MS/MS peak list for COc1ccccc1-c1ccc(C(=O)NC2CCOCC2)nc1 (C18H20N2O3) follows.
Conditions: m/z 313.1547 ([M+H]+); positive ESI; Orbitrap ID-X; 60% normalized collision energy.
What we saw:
118.0411 ... 41 / 129.0696 ... 98 / 156.0805 ... 100 / 169.0520 ... 54 / 184.0752 ... 81
